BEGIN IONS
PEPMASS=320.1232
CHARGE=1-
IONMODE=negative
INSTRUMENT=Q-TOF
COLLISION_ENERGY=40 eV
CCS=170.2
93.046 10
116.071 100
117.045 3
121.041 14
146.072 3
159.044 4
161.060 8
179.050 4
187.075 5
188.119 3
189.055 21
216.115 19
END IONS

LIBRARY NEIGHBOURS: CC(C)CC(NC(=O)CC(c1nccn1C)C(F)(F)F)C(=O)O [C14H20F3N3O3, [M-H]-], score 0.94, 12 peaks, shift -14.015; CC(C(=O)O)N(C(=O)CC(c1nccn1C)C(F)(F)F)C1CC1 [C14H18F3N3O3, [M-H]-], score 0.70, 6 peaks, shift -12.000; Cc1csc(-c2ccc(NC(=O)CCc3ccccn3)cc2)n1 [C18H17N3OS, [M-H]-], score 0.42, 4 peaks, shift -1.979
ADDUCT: [M-H]-
CANDIDATE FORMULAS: C13H18F3N3O3 (+1.4 ppm), C10H19F4N3O4 (-2.2 ppm), C11H17F6N3O (+9.0 ppm), C10H22F3N3O3S (-9.1 ppm); 42 CHNOPSFCl formulas within 10 ppm
FORMULA: C13H18F3N3O3
PRECURSOR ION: C13H17F3N3O3-
FRAGMENTS: 188.119 C11H14N3-; 116.071 C5H10NO2-
SMILES: OC(=O)C(CCC)NC(=O)CC(c1nccn1C)C(F)(F)F
